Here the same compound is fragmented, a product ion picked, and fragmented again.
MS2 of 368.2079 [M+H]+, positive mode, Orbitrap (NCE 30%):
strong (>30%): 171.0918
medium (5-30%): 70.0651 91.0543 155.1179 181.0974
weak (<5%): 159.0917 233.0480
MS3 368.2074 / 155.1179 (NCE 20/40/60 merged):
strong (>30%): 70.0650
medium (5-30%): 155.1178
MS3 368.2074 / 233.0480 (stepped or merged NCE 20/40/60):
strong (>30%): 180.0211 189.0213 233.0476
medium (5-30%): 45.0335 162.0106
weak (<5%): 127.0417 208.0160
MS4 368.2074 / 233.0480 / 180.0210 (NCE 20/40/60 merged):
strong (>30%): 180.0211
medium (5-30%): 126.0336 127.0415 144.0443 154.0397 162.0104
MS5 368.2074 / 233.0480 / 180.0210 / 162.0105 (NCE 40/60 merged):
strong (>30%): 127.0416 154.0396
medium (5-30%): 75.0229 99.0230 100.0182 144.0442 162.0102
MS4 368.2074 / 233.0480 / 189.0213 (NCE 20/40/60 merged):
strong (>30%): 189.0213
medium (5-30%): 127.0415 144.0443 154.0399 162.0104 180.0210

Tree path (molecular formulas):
C20H26N5O2+, minus C12H11N3O gives C8H15N2O+
FORMULA: C20H25N5O2
SMILES: c1ccccc1Cn1cc(CNC(=O)N2CCCC2C(=O)NC2CC2)cn1
